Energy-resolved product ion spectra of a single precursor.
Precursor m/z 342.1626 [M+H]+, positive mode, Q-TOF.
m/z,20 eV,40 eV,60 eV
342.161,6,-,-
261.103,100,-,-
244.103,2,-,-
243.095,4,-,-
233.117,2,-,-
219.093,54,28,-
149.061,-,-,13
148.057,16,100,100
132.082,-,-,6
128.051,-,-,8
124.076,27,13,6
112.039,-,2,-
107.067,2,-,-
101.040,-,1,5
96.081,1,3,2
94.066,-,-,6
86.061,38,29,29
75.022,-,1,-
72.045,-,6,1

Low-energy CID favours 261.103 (C14H14FN2O2+), whereas high-energy CID favours 148.057 (C9H7FN+).
1. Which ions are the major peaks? 261.103 C14H14FN2O2+; 219.093 C12H12FN2O+; 148.057 C9H7FN+; 124.076 C7H10NO+; 86.061 C4H8NO+
2. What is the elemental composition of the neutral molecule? C19H20FN3O2
3. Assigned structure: Cn1cccc1C1COCCN1C(=O)Cc1c[nH]c2cc(F)ccc12
